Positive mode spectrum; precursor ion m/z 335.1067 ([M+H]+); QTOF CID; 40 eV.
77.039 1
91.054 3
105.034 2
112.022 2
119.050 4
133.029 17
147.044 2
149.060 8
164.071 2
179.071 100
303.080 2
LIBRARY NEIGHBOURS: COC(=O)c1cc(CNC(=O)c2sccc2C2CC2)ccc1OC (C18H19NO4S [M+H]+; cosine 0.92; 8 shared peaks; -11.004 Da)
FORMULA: C16H18N2O4S
FRAGMENTS: 179.071 C10H11O3+, 149.060 C9H9O2+, 133.029 C8H5O2+, 119.050 C8H7O+, 91.054 C7H7+
SMILES: c1(CNC(=O)Cc2csc(C)n2)ccc(OC)c(C(=O)OC)c1
